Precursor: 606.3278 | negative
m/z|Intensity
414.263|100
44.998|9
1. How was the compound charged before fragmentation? [M+HCOO]-
2. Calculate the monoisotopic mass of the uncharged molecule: 561.3302
3. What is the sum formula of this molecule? C31H47NO8
4. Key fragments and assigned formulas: 44.998 CHO2-
5. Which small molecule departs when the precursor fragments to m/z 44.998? C31H47NO8
6. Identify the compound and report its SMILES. CC=C(C)C(O)C(C)C=C(C)C=CCC(C)=CCc1nc(OC)c(OC)c(OC2OC(C)C(O)C(O)C2O)c1C
7. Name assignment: 3'-Deoxytalopiericidin A1
8. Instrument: Orbitrap ID-X
9. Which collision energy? 20% (normalized)
